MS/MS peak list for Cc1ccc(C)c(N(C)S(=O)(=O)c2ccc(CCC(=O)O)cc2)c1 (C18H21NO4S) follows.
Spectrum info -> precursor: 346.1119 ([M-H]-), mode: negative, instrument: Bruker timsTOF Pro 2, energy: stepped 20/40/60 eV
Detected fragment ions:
76.032[0.06] <C6H4->; 103.056[0.16] <C8H7->; 104.064[0.04] <C8H8->; 119.050[0.09] <C8H7O->; 134.098[0.29] <C9H12N->; 139.994[0.20] <C6H4O2S->; 148.053[0.07] <C9H8O2->; 167.017[0.74] <C8H7O2S->; 168.025[0.70] <C8H8O2S->; 198.060[0.03] <C9H12NO2S->; 302.123[0.17] <C17H20NO2S->; 346.113[1.00] <C18H20NO4S->
